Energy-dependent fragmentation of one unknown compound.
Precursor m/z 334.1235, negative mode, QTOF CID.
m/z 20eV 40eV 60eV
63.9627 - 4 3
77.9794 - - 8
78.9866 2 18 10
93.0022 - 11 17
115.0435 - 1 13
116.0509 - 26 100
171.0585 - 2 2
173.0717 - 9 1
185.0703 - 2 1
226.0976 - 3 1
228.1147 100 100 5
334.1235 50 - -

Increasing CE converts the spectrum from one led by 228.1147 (C13H14N3O-) to one led by 116.0509 (C8H6N-).
adduct	[M-H]-
formula	C16H21N3O3S
smiles	CS(=O)(=O)CCN1CCN(C(=O)c2cc3ccccc3[nH]2)CC1
